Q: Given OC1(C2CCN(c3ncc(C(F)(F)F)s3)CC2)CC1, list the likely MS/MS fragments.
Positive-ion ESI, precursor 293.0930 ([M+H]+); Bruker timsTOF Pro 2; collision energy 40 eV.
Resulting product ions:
strong (>30%): 181.005 [C5H4F3N2S+]
medium (5-30%): 79.054 [C6H7+] 91.054 [C7H7+] 107.085 [C8H11+] 153.994 [C4H3F3NS+] 169.005 [C4H4F3N2S+] 178.989 [C5H2F3N2S+] 183.000 207.020 [C7H6F3N2S+] 233.036 [C9H8F3N2S+] 275.082 [C12H14F3N2S+] 293.094 [C12H16F3N2OS+]
CCS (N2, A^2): 161.1
